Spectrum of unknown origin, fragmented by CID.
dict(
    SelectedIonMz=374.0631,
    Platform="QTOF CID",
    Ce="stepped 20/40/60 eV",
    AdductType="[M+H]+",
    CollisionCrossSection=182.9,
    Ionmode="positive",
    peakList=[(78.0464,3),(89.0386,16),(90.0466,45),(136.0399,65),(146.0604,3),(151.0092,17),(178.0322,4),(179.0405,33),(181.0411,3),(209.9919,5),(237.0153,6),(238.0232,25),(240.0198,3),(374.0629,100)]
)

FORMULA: C17H15N3O3S2
GROUPS: nitro; thioether; benzene ring; thiophene; pyrimidine
SMILES: c1([N+](=O)[O-])cccc(CSc2nc3sc4c(c3c(=O)[nH]2)CCCC4)c1
